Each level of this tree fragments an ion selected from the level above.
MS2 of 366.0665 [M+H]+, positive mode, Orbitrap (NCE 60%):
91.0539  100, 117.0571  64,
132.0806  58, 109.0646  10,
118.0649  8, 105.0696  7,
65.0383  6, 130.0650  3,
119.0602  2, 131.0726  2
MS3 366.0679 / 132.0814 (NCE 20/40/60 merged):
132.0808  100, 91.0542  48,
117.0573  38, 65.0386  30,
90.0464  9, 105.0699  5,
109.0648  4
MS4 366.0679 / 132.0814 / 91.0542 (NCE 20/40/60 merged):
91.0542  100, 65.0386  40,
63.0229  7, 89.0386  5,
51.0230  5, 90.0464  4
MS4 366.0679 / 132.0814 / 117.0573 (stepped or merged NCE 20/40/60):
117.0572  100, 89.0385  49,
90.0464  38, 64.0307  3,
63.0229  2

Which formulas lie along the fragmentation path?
C16H17ClN3O3S+, minus C7H7ClN2O3S gives C9H10N+, minus C2H3N gives C7H7+
C16H17ClN3O3S+, minus C7H7ClN2O3S gives C9H10N+, minus CH3 gives C8H7N+
- Proposed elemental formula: C16H16ClN3O3S
- Structure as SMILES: c1cc(C(=O)NN2c3ccccc3CC2C)cc(S(N)(=O)=O)c1Cl
- What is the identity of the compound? Indapamide
